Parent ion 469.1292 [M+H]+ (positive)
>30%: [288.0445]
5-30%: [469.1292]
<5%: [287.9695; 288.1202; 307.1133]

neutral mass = 468.1221
formula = C21H17F5N4O3
smiles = CN1CCCn2c1cc(OCc1cc(F)c(Oc3ccc(C(F)(F)F)nc3)c(F)c1)nc2=O
name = Lp-PLA2-IN-1
instrument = Orbitrap ID-X
collision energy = 20% (normalized)
